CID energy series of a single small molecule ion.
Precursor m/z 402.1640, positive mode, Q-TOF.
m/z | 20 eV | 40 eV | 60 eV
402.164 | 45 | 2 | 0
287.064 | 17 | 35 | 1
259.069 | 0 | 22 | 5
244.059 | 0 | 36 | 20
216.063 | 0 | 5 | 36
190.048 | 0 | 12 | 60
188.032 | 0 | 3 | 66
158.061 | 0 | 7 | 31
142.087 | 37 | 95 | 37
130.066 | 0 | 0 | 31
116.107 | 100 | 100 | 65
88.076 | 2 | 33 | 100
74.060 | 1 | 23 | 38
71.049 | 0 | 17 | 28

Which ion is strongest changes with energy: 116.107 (C6H14NO+) at the low end, 88.076 (C4H10NO+) at the high end.
1. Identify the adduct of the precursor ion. [M+H]+
2. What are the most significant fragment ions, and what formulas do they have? 287.064 C12H10F3N2O3+; 259.069 C11H10F3N2O2+; 244.059 C11H9F3NO2+; 216.063 C10H9F3NO+; 190.048 C8H7F3NO+; 188.032 C8H5F3NO+; 142.087 C7H12NO2+; 130.066 C9H8N+
3. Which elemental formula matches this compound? C18H22F3N3O4
4. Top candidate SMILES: CCN(C(=O)NC1CCN(c2cccc(OC(F)(F)F)c2)C1=O)C1CCOC1
